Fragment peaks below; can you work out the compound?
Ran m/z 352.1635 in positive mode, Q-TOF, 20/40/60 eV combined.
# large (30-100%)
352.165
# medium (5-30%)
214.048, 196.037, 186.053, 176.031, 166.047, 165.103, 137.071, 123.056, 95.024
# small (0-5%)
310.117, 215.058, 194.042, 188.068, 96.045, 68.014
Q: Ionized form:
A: [M+H]+
Q: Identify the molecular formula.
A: C18H20F3N3O
Q: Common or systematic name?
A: 1-[1-ethyl-3-(propan-2-yl)-1H-pyrazole-4-carbonyl]-4-(trifluoromethyl)-2,3-dihydro-1H-indole
Q: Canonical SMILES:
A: CCn1cc(C(=O)N2CCc3c2cccc3C(F)(F)F)c(C(C)C)n1
